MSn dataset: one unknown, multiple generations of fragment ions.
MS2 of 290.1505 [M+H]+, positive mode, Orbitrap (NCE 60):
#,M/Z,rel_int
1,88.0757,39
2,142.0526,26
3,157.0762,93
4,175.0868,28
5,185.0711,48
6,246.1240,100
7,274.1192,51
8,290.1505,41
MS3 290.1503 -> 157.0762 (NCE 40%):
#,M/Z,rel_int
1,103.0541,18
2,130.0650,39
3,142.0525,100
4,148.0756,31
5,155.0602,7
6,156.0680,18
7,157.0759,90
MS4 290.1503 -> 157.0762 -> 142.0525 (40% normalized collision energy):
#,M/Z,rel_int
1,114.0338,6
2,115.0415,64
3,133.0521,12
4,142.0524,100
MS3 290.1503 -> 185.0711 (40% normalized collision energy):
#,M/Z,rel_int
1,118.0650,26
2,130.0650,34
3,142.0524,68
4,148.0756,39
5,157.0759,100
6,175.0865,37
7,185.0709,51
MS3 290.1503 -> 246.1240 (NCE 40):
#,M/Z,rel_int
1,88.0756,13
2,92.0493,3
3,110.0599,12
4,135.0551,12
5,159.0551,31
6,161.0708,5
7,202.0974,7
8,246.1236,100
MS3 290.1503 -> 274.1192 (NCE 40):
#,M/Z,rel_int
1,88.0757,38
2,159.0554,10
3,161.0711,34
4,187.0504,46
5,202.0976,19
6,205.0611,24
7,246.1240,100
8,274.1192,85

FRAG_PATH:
C15H20N3O3+ -(C5H11NO3)-> C10H9N2+ -(CH3)-> C9H6N2+
C15H20N3O3+ -(C4H11NO2)-> C11H9N2O+
C15H20N3O3+ -(C2H4O)-> C13H16N3O2+
C15H20N3O3+ -(CH4)-> C14H16N3O3+
1. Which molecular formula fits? C15H19N3O3
2. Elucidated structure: Cc1cc(C(C)O)c2nc(N3CCOCC3)cc(=O)n2c1
